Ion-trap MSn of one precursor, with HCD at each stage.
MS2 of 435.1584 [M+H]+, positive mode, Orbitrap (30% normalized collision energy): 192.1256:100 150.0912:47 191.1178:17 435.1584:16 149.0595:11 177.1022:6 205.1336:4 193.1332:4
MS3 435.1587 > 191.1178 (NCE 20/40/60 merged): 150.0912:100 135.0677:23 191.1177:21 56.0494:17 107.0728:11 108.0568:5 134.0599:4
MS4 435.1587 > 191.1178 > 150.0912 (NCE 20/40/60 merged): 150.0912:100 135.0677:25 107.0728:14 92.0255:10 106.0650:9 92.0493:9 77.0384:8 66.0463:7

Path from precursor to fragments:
C21H27N2O6S+ -(C10H12O5S)-> C11H15N2O+ -(C2H3N)-> C9H12NO+
Q: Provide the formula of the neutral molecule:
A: C21H26N2O6S
Q: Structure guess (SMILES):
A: COc1cccc(N2CCN(S(=O)(=O)CCCOc3ccc4c(c3)OCO4)CC2)c1
